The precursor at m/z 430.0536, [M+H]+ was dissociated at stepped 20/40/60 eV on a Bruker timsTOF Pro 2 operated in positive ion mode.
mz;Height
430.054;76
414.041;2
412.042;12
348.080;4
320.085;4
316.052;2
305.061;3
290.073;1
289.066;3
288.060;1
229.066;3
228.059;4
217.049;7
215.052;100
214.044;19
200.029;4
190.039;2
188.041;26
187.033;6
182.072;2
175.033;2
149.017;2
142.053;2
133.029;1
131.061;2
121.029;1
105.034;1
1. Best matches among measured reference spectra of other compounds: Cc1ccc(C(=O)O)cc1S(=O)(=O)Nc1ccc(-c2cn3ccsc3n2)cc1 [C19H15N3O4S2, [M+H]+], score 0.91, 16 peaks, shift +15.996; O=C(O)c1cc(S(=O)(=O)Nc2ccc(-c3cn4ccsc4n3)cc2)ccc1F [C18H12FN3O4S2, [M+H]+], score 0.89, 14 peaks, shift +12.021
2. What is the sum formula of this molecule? C19H15N3O5S2
3. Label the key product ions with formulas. 412.042 C19H14N3O4S2+; 214.044 C11H8N3S+
4. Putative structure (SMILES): c1c(-c2ccc(NS(=O)(=O)c3cc(C(=O)O)ccc3OC)cc2)nc2sccn12
